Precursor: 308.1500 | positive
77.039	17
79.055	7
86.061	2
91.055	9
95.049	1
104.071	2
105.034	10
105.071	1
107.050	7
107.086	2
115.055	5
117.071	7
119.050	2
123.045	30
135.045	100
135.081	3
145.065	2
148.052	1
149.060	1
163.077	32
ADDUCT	[M+H]+
NEUTRAL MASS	307.1420
CANDIDATE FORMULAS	C17H17N5O (-1.9 ppm), C16H21NO5 (+2.4 ppm), C11H22ClN5O3 (+5.2 ppm), C14H18FN5O2 (-5.6 ppm); 23 CHNOPSFCl formulas within 10 ppm
FORMULA	C16H21NO5
GROUPS	carboxylic acid, amide, benzene ring
SMILES	c1cc(CCC(=O)N(C)CCC(=O)O)cc2c1OCCCO2
INSTRUMENT	Bruker timsTOF Pro 2
COLLISION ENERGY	60 eV
CCS	163.7
